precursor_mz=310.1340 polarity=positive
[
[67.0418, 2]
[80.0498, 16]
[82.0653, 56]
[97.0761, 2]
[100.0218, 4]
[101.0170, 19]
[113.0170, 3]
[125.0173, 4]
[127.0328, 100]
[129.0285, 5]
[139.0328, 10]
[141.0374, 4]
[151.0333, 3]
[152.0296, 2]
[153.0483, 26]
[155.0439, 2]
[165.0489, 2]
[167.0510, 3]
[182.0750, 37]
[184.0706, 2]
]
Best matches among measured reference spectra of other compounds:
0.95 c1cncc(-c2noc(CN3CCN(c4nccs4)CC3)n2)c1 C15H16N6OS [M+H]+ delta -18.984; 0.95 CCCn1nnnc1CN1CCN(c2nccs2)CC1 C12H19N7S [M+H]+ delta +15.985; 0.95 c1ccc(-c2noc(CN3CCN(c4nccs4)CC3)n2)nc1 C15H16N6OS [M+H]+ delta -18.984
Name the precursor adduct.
[M+H]+
Monoisotopic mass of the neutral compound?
309.1259
Which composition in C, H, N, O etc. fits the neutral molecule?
C13H19N5O2S
Determine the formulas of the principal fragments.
182.0750 C8H12N3S+; 153.0483 C7H9N2S+; 139.0328 C6H7N2S+; 127.0328 C5H7N2S+; 125.0173 C5H5N2S+; 101.0170 C3H5N2S+; 82.0653 C5H8N+; 80.0498 C5H6N+
Determine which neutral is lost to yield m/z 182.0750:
C5H8N2O2
Structure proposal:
C1CN(c2nccs2)CCN1Cc1nc(CCOC)no1
Which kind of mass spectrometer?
Bruker timsTOF Pro 2
Which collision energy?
40 eV
Collision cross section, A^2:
158.2
